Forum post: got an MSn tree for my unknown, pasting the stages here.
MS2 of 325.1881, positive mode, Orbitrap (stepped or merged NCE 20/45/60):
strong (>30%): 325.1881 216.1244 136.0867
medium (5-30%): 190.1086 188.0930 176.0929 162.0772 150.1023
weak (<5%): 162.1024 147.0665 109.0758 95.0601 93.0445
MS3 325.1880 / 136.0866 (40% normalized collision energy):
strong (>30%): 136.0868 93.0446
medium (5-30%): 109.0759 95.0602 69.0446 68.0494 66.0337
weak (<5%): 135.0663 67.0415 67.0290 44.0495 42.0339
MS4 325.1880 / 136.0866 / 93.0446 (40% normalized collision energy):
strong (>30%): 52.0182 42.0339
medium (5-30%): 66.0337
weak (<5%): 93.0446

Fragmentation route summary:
C16H21N8+, minus C9H11N5 gives C7H10N3+, minus C2H5N gives C5H5N2+
adduct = [M+H]+
formula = C16H20N8
name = 9-ethyl-6-[4-(2-methylpyrimidin-4-yl)piperazin-1-yl]-9H-purine
smiles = CCn1cnc2c(N3CCN(c4ccnc(C)n4)CC3)ncnc21
